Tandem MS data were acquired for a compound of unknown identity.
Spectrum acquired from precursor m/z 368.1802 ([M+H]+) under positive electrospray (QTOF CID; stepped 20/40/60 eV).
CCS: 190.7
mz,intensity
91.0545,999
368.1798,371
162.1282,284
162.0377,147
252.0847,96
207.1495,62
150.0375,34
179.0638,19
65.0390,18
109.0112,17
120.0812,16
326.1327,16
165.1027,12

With [M+H]+ as the ion type, we get M = 368.1802 - 1.0073 = 367.1729.
There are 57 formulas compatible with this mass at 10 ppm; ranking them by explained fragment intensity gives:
C15H24F3N3O4 +2.8 ppm, 100%
C21H25N3OS +3.0 ppm, 100%
C13H21N9O4 +3.5 ppm, 100%
C18H23F2N3O3 +5.9 ppm, 100%
Fragment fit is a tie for C21H25N3OS and C13H21N9O4. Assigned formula C21H25N3OS (+3.0 ppm, RDBE 11).
Main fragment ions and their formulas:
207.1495 C12H19N2O+, loss of C9H7NS
162.1282 C11H16N+, loss of C10H10N2OS
162.0377 C9H8NS+, loss of C12H18N2O
150.0375 C8H8NS+, loss of C13H18N2O
91.0545 C7H7+, loss of C14H19N3OS; benzyl/tropylium
Substructures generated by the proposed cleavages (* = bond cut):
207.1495 *NC(=O)CN(Cc1ccccc1)C(C)C
162.1282 *CN(Cc1ccccc1)C(C)C
162.0377 *CCc1nc2ccccc2s1
150.0375 *Cc1nc2ccccc2s1
Confirmed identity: N-[2-(1,3-benzothiazol-2-yl)ethyl]-2-[benzyl(propan-2-yl)amino]acetamide, C21H25N3OS, CC(C)N(CC(=O)NCCc1nc2ccccc2s1)Cc1ccccc1
